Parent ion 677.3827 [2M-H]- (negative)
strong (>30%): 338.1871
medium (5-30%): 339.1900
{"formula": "C20H25N3O2", "fragments": "338.1871 C20H24N3O2-", "instrument": "Bruker timsTOF Pro 2", "collision_energy": "40 eV", "ccs": "262.8"}
